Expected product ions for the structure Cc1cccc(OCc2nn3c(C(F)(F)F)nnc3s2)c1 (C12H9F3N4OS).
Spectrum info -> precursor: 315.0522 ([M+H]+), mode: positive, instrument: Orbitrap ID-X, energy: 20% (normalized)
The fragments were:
45.033:8 93.070:3[C7H9+] 108.057:14 121.064:26[C8H9O+] 146.060:71 147.067:6 164.070:3 180.992:2 208.002:35 315.052:100[C12H10F3N4OS+]
